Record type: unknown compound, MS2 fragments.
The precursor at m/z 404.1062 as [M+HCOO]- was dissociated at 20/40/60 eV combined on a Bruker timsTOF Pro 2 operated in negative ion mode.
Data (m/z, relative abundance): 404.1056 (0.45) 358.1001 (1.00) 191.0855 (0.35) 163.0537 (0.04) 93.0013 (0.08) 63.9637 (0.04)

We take [M+HCOO]-, so the intact neutral weighs 404.1062 - 44.9982 = 359.1080 Da.
Candidate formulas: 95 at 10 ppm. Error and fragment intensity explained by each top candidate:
C16H17F4N3S +0.2 ppm, 100%
C14H14FN9S +0.9 ppm, 100%
C13H21N5O3S2 -1.6 ppm, 100%
C15H22ClN3O3S +2.7 ppm, 100%
Although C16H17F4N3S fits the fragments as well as C15H22ClN3O3S does, the formula is C15H22ClN3O3S (+2.7 ppm, RDBE 6).
Annotated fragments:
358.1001 C15H21ClN3O3S-, loss of formic acid from the adduct (CH2O2)
191.0855 C7H15N2O2S-, loss of C9H8ClNO3
93.0013 C2H5O2S-, loss of C14H18ClN3O3
63.9637 O2S-, loss of C16H23ClN3O3
Identification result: 1-[(2-chlorophenyl)methyl]-3-[1-(ethanesulfonyl)piperidin-4-yl]urea (C15H22ClN3O3S) with SMILES CCS(=O)(=O)N1CCC(NC(=O)NCc2ccccc2Cl)CC1.
